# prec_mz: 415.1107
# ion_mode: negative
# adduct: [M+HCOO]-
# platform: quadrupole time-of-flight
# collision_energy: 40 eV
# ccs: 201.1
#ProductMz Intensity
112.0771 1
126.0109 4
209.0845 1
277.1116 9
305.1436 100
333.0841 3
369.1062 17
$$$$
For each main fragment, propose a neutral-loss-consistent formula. 369.1062 C17H22ClN2O3S-; 333.0841 C17H18ClN2OS-; 305.1436 C17H22ClN2O-; 126.0109 C6H5ClN-
What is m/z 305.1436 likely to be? C17H22ClN2O-
Which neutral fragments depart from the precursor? CH2O2 (formic acid from the adduct) to 369.1062
What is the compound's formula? C17H23ClN2O3S
Unsaturation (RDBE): 7
Can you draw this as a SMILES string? O=C(NC1CCCN(c2ccccc2Cl)C1)C1CCS(=O)(=O)CC1
